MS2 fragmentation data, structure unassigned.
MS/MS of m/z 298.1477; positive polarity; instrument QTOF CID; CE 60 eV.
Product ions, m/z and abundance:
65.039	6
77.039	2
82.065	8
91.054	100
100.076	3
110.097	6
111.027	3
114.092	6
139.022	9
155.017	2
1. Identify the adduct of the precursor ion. [M+H]+
2. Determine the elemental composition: C15H23NO3S
3. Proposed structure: Cc1ccc(S(=O)(=O)CCCN2CC(O)CC2C)cc1
